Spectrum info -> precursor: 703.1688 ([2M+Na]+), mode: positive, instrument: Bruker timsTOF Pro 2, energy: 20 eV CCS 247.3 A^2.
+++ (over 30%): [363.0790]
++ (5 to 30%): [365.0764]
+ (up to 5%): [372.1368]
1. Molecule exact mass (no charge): 340.0893
2. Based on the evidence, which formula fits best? C15H17FN2O4S
